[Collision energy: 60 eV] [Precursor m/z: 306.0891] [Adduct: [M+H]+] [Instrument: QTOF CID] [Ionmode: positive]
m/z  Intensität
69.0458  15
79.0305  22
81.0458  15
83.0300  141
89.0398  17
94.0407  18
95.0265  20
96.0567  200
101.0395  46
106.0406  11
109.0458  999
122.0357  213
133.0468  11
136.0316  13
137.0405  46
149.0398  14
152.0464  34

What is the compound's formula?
C14H12FN3O4
Determine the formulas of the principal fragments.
137.0405 C8H6FO+; 109.0458 C7H6F+; 83.0300 C5H4F+
Anything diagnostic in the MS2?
109.0458 = fluorobenzyl
Functional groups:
carboxylic acid, amide, benzene ring, pyrazole, aryl fluoride
Propose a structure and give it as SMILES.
O=C(O)Cn1ccc(NC(=O)C2Cc3cc(F)ccc3O2)n1
What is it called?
2-[3-(5-fluoro-2,3-dihydro-1-benzofuran-2-amido)-1H-pyrazol-1-yl]acetic acid
